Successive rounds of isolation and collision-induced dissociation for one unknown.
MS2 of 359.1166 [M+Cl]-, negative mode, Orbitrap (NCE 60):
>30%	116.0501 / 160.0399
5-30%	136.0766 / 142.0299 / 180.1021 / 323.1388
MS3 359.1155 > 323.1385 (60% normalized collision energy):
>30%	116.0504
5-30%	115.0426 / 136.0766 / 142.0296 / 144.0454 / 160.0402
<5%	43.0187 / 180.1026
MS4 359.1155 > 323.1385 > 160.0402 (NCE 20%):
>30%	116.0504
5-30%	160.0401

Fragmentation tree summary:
C19H20ClN2O3- -(ClH)-> C19H19N2O3- -(C10H13NO)-> C9H6NO2-
Provide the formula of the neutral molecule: C19H20N2O3
Putative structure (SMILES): C1C(OC(=O)c2c[nH]c3ccccc23)CC2CC3CC1N2CC3=O
Common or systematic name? dolasetron
